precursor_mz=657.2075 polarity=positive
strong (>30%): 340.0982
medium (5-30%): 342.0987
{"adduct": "[2M+Na]+", "formula": "C17H19NO3S", "precursor_ion": "C34H38N2NaO6S2+", "fragments": "340.0982 C17H19NNaO3S+", "rdbe": "9", "instrument": "Bruker timsTOF Pro 2", "collision_energy": "40 eV", "ccs": "249.5"}
